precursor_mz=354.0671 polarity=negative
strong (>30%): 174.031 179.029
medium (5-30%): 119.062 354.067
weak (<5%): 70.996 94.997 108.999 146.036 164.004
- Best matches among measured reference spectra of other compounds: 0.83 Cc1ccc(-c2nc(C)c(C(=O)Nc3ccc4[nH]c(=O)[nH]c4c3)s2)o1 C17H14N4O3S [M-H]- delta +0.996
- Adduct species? [M-H]-
- Molecular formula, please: C16H13N5O3S
- Structure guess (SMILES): Cc1c(C(=O)Nc2ccc3[nH]c(=O)[nH]c3c2)sc2ncn(C)c(=O)c12
- MS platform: Bruker timsTOF Pro 2
- CE: 20/40/60 eV combined
- CCS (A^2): 186.5
